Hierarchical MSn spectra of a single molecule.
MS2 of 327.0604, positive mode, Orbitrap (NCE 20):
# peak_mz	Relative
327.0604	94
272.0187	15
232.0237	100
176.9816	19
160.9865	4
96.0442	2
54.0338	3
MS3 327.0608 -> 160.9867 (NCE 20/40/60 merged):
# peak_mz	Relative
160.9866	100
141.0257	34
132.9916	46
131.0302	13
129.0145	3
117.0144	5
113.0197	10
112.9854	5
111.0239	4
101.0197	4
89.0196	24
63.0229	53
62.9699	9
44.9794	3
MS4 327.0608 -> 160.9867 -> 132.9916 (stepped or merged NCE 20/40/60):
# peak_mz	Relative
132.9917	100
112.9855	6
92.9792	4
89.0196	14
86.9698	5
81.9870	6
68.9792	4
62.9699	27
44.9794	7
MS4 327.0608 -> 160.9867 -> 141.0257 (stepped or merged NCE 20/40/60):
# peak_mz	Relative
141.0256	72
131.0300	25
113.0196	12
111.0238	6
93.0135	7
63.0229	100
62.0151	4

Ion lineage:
C14H13F2N2O3S+ -(C8H10N2O2)-> C6H3F2OS+ -(CO)-> C5H3F2S+
1. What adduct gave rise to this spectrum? [M+H]+
2. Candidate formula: C14H12F2N2O3S
3. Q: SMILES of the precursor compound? c1c(F)cc(F)cc1S(=O)(=O)N1CC(Oc2ccncc2)C1
